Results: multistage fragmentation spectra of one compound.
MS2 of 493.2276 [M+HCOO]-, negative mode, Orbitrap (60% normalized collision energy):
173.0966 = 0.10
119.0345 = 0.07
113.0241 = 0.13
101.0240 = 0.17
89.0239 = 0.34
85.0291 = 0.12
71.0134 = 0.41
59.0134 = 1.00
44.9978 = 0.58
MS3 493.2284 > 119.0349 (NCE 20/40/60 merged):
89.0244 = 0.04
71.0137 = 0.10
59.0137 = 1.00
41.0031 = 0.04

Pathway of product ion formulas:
C22H37O12- -(C18H30O8)-> C4H7O4-
Question: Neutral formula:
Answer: C21H36O10
Question: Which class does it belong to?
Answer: Terpene glycosides
Question: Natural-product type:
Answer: Terpenoids / Sesquiterpenoids / Guaiane sesquiterpenoids
Question: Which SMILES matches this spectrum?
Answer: CC(C)(OC1OC(CO)C(O)C(O)C1O)C1CCC(O)(CO)C2CC(=O)C(C)(O)C2C1
Question: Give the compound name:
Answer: Atractyloside A
Question: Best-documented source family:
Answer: Asteraceae
